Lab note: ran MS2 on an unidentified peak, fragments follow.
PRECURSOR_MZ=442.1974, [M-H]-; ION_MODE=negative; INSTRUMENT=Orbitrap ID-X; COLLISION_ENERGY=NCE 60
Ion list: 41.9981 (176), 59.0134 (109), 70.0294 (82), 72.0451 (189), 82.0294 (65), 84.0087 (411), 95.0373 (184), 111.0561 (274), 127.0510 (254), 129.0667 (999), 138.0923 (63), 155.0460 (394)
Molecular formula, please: C23H29N3O6
Can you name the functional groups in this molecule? carboxylic acid; amide; alcohol; benzene ring; pyrrolidine
Q: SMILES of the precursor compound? Cc1cc(C(C(=O)N2CC(O)CC2C(=O)NC(CC(=O)O)c2ccccc2)C(C)C)on1
Putative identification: VHL Ligand 8
